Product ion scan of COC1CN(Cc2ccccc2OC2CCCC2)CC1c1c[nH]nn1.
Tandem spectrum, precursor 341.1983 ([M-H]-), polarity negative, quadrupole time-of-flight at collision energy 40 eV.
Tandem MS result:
167.094=100 = C7H11N4O-;135.067=35 = C6H7N4-;165.077=24;107.050=9 = C7H7O-;108.057=9 = C5H6N3-;
133.050=6;341.201=5 = C19H25N4O2-;109.028=5;104.039=4 = C6H4N2-;201.114=3;
108.083=2 = C7H10N-
